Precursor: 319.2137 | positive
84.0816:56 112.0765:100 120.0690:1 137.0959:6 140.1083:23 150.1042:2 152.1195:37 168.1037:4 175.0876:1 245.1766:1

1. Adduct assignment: [M+H]+
2. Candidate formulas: C14H27FN4O3 (-0.9 ppm), C17H26N4O2 (+2.7 ppm), C14H30N4O2S (-7.9 ppm), C14H27F5N2 (-9.5 ppm); 14 CHNOPSFCl formulas within 10 ppm
3. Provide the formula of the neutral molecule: C17H26N4O2
4. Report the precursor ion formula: C17H27N4O2+
5. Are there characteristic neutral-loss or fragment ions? 84.0816 = tetrahydropyridinium (piperidine type)
6. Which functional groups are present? amide, pyridine, piperidine
7. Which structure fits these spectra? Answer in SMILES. CCC(=O)N1CCCC(C(=O)N(C)c2cccnc2N(C)C)C1
8. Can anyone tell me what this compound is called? N-[2-(dimethylamino)pyridin-3-yl]-N-methyl-1-propanoylpiperidine-3-carboxamide
9. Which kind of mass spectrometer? Bruker timsTOF Pro 2
10. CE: 40 eV
11. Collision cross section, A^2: 168.4
